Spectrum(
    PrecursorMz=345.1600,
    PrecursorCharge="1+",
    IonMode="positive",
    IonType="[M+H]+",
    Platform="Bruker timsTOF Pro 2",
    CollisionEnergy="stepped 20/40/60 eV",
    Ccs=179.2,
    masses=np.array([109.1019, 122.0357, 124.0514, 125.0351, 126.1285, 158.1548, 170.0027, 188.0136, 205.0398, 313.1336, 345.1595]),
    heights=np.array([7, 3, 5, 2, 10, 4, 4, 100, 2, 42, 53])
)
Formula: C14H24N4O4S
Smiles: COCC1(CNC(=O)c2cnn(C)c2S(N)(=O)=O)CCCCC1
